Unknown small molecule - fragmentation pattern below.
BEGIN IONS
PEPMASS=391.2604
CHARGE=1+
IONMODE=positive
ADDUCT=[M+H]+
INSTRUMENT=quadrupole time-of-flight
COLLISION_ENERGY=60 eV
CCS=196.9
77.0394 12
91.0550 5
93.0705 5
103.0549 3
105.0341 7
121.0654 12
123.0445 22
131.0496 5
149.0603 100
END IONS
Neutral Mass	390.2519
Precursor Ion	C22H35N2O4+
Fragments	149.0603 C9H9O2+; 131.0496 C9H7O+; 123.0445 C7H7O2+; 121.0654 C8H9O+; 105.0341 C7H5O+; 93.0705 C7H9+; 91.0550 C7H7+; 77.0394 C6H5+
Diagnostic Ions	91.0550 = benzyl/tropylium; 77.0394 = phenyl
Formula	C22H34N2O4
Rdbe	7
Groups	amide, tertiary amine, benzene ring, morpholine
Smiles	CCC(CC)(CC)C(=O)NCC1COCCN1Cc1ccc2c(c1)OCCO2
